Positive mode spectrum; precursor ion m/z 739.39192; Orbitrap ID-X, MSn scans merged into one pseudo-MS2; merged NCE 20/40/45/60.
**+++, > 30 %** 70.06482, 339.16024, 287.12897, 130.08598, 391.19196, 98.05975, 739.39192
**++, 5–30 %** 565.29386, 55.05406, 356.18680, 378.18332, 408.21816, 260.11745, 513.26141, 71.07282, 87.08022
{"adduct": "[M+H]+", "formula": "C40H50N8O6", "fragments": "339.16024 C22H19N4+, 287.12897 C18H15N4+, 70.06482 C4H8N+", "diagnostic_ions": "70.06482 = pyrrolinium (proline/pyrrolidine immonium)", "smiles": "COC(=O)NC(C(=O)N1CCCC1c1ncc(-c2ccc(-c3ccc(-c4cnc(C5CCCN5C(=O)C(NC(=O)OC)C(C)C)[nH]4)cc3)cc2)[nH]1)C(C)C", "name": "Daclatasvir"}
